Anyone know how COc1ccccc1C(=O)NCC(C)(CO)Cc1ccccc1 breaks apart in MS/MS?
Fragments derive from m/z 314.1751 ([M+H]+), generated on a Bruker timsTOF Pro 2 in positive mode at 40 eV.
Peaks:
major (> 30 %): 135.0449 [C8H7O2+]
moderate (5–30 %): 77.0387 [C6H5+]
minor (≤ 5 %): 79.0545 [C6H7+]
Collision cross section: 172.7
